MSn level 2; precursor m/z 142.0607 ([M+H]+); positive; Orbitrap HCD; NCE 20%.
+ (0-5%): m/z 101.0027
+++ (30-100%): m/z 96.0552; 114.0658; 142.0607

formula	C5H7N3O2
fragments	114.0658 C4H8N3O+; 96.0552 C4H6N3+
rdbe	4
smiles	Cn1ncnc1CC(=O)O
